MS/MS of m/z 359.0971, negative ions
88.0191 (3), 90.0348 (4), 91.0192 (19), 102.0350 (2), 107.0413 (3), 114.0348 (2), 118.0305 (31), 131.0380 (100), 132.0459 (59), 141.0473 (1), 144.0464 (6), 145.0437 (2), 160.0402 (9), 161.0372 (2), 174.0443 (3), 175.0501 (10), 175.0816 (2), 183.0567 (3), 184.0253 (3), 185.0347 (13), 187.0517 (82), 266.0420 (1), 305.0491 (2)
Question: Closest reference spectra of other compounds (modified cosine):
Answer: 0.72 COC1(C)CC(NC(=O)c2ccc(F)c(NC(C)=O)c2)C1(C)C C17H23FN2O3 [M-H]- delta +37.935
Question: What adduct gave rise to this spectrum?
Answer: [M-H]-
Question: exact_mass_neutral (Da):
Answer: 360.1041
Question: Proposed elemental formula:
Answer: C19H18ClFN2O2
Question: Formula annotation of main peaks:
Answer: 187.0517 C10H7N2O2-, 175.0501 C9H7N2O2-, 132.0459 C8H6NO-
Question: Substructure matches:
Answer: amide; benzene ring; aryl fluoride; aryl chloride
Question: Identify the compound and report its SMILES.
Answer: c1cc(F)c(NC(C)=O)cc1C(=O)NCC1(c2cccc(Cl)c2)CC1
Question: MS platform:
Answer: Bruker timsTOF Pro 2
Question: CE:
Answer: 60 eV
Question: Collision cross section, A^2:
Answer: 193.7
